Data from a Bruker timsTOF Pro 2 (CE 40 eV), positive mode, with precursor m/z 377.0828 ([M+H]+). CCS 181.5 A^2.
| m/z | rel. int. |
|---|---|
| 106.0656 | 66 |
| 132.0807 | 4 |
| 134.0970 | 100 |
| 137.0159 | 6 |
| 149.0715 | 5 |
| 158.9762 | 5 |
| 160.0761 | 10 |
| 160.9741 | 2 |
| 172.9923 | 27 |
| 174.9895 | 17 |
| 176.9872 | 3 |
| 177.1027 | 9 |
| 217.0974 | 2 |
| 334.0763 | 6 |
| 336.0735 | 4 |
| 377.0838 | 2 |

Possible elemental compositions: C19H18Cl2N2O2 (+2.6 ppm), C15H16ClF3N4S (+5.0 ppm), C10H10F6N6O3 (+9.7 ppm); 174 CHNOPSFCl formulas within 10 ppm. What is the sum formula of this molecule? C19H18Cl2N2O2. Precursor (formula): C19H19Cl2N2O2+. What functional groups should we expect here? amide; benzene ring; aryl chloride. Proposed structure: NC(=O)c1cccc2c1CCCN2C(=O)CCc1cccc(Cl)c1Cl.
